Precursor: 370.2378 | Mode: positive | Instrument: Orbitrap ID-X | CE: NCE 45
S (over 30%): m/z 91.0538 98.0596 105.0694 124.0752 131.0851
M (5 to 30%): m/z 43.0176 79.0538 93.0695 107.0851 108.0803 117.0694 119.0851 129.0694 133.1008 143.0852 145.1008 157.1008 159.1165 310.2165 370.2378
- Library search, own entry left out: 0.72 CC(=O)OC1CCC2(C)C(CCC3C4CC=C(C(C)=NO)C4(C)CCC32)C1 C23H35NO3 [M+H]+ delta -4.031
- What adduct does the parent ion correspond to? [M+H]+
- Elemental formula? C23H31NO3
- Note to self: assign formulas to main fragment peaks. 131.0851 C10H11+; 124.0752 C7H10NO+; 105.0694 C8H9+; 98.0596 C5H8NO+; 91.0538 C7H7+
- Which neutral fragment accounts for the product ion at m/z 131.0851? C13H21NO3
- What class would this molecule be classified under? Steroids and steroid derivatives / Steroid esters
- Functional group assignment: ester, alkyne, steroid-type tetracycle
- Name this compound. Norgestimate
- Molecular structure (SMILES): C#CC1(OC(C)=O)CCC2C3CCC4=CC(=NO)CCC4C3CCC21CC
